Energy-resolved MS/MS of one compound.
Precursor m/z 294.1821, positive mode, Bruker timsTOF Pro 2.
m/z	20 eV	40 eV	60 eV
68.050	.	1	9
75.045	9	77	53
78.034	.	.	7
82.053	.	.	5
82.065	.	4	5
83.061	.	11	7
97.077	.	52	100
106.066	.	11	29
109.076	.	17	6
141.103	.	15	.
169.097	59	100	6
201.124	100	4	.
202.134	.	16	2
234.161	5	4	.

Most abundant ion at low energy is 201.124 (C9H17N2O3+); at high energy it is 97.077 (C5H9N2+).
Adduct	[M+H]+
Fragments	202.134 C12H16N3+; 201.124 C9H17N2O3+; 169.097 C8H13N2O2+; 141.103 C7H13N2O+; 109.076 C6H9N2+; 106.066 C7H8N+; 97.077 C5H9N2+; 83.061 C4H7N2+
Formula	C15H23N3O3
Smiles	COC(OC)C(=O)N1CCN(CCc2ccncc2)CC1
